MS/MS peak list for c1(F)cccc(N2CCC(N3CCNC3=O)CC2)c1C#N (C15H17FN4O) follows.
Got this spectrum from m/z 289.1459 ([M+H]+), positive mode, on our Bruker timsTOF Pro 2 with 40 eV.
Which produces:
87.055 30
125.071 24
147.036 31
148.056 10
149.052 100
162.065 19
174.072 29
175.068 30
185.064 24
186.072 55
188.074 10
201.083 11
203.099 71
Collision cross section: 160.3
